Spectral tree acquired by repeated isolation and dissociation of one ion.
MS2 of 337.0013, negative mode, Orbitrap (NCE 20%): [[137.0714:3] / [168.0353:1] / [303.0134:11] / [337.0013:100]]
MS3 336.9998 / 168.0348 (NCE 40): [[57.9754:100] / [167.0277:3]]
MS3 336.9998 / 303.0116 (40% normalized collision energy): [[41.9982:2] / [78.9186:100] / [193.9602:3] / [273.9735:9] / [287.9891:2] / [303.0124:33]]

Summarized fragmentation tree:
C14H14BrN2OS-, minus H2S gives C14H12BrN2O-
ADDUCT: [M-H]-
FORMULA: C14H15BrN2OS
SMILES: CCc1c(C)[nH]c(SCc2ccc(Br)cc2)nc1=O
